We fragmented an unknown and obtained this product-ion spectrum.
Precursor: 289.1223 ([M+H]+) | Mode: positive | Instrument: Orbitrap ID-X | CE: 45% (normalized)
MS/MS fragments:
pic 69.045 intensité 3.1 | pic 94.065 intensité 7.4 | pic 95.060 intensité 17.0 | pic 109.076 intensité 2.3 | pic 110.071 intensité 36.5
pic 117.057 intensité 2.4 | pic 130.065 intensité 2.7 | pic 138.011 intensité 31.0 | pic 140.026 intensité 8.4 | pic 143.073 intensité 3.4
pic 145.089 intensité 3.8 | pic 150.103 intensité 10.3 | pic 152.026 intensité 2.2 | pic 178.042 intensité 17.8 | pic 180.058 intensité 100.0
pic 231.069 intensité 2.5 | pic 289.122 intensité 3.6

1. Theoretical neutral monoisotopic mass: 288.1142
2. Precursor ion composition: C15H18ClN4+
3. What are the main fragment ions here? 180.058 C10H11ClN+; 178.042 C10H9ClN+; 150.103 C8H12N3+; 145.089 C10H11N+; 140.026 C7H7ClN+; 138.011 C7H5ClN+; 110.071 C5H8N3+; 95.060 C5H7N2+
4. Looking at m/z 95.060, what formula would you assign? C5H7N2+
5. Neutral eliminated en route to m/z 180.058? C5H7N3
6. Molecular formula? C15H17ClN4
7. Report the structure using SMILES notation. n1ccc(NC2CCN(c3ccc(Cl)cc3)C2)nc1C
